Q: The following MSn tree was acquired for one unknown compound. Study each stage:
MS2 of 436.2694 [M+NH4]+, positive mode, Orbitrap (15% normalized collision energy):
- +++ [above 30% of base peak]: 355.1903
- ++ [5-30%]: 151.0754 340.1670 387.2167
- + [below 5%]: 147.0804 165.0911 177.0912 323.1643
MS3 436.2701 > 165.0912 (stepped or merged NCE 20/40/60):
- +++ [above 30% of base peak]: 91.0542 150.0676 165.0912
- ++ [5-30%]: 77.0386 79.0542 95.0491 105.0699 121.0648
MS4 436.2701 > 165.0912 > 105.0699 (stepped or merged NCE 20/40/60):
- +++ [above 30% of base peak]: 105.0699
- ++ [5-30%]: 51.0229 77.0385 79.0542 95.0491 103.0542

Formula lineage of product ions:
C24H38NO6+ -(C14H25NO4)-> C10H13O2+ -(C2H4O2)-> C8H9+
Formula	C24H34O6
Class	Lignans, neolignans and related compounds > Dibenzylbutane lignans
Smiles	c1(OC)cc(CC(COC)C(COC)Cc2ccc(OC)c(OC)c2)ccc1OC
Name	Phyllanthin
Reported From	Phyllanthus niruri, Phyllanthus amarus, Phyllanthus urinaria and 1 more
